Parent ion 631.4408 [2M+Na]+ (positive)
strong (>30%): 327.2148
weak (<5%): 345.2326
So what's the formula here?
C17H28N4O
Instrument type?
Bruker timsTOF Pro 2
CE:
stepped 20/40/60 eV
CCS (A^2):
269.4
